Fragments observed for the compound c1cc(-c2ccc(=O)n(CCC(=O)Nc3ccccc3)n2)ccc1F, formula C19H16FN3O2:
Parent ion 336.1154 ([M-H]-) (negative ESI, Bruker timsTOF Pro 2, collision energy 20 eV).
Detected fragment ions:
mz,intensity,formula
189.0470,100,C10H6FN2O-
161.0689,10,
217.0846,4,
CCS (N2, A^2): 195.5
